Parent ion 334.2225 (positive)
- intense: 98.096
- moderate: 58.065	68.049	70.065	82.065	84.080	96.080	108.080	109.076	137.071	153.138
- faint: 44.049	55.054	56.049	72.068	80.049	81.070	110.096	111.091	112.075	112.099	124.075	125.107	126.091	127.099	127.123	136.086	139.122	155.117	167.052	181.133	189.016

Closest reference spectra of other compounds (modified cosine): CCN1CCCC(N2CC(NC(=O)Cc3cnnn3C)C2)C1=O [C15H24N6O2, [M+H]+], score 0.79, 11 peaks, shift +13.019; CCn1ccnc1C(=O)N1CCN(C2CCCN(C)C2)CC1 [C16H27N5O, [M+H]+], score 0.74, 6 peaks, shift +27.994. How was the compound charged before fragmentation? [M+H]+. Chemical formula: C17H27N5O2. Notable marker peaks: 84.080 = tetrahydropyridinium (piperidine type). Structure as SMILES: CCN1CCCC(N2CC(NC(=O)Cc3cc(C)nn3C)C2)C1=O. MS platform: Orbitrap ID-X. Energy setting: 60% (normalized).
